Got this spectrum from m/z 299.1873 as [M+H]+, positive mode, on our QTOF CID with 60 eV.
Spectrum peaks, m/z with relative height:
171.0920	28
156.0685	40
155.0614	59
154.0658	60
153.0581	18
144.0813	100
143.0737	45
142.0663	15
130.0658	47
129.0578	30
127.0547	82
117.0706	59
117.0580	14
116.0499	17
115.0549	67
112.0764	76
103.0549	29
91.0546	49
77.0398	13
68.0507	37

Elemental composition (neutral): C17H22N4O. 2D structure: Cc1cccc(-c2[nH]ncc2CN2CCC(CC(N)=O)C2)c1.
